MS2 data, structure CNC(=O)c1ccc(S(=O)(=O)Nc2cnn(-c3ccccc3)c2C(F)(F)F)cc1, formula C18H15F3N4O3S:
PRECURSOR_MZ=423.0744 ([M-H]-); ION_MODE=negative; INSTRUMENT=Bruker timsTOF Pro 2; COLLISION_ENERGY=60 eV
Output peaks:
134.061 100 C8H8NO-
150.056 41
93.035 23
198.024 6 C8H8NO3S-
123.999 4
198.039 4
